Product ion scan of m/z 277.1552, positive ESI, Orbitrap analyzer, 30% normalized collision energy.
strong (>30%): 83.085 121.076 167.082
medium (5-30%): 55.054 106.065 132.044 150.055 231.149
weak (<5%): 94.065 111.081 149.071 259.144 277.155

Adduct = [M+H]+
Formula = C15H20N2O3
Fragments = 167.082 C8H11N2O2+, 150.055 C8H8NO2+, 121.076 C7H9N2+, 106.065 C7H8N+, 83.085 C6H11+
Smiles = O=C(NC(Cc1ccccn1)C(=O)O)C1CCCCC1
Name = 2-(cyclohexylformamido)-3-(pyridin-2-yl)propanoic acid
